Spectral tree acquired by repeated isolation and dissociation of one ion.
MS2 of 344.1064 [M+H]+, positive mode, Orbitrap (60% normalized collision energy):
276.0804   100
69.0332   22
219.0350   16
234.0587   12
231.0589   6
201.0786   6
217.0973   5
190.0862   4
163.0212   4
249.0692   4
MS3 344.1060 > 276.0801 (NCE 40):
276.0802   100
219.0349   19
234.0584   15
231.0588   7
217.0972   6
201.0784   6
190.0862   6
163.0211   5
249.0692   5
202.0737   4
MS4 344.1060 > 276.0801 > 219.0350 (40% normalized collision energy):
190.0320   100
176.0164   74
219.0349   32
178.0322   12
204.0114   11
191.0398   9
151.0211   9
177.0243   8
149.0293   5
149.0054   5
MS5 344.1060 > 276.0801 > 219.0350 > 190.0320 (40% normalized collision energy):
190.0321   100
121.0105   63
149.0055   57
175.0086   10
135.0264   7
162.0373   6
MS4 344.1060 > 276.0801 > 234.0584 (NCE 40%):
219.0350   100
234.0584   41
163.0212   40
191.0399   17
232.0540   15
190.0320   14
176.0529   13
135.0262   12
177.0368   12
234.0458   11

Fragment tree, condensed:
C17H18N3O3S+ -(C4H4O)-> C13H14N3O2S+ -(CH2N2)-> C12H12NO2S+
Question: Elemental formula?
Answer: C17H17N3O3S
Question: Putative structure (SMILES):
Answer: C1Oc2ccc(-c3nc(NC(=O)C4CC4)sc3C)cc2N(C)C1=O
